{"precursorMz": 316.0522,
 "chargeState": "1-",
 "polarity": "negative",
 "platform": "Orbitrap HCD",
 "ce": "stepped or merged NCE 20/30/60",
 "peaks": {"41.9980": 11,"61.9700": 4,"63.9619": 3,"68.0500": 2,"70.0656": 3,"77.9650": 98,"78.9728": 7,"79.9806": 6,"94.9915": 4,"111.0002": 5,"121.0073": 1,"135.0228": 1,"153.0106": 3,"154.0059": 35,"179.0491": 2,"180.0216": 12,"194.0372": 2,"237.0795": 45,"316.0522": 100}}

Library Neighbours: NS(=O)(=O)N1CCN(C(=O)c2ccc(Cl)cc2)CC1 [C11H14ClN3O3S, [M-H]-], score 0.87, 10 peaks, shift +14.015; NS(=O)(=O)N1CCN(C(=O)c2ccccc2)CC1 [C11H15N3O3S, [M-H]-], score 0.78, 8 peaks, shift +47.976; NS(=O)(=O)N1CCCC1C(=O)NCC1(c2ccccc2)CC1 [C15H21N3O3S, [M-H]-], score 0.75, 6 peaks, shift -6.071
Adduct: [M-H]-
Neutral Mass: 317.0601
Formula: C12H16ClN3O3S
Smiles: NS(=O)(=O)N1CCCN(C(=O)c2ccc(Cl)cc2)CC1
